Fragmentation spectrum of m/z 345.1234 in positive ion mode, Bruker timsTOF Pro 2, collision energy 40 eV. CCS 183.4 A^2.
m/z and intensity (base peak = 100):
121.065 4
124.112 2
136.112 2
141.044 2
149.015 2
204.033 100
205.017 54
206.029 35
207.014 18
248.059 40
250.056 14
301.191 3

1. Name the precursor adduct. [M+H]+
2. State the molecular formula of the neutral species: C16H17ClN6O
3. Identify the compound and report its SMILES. c1cccc(Cl)c1-c1cc(C(=O)NCCn2cnnc2CC)n[nH]1
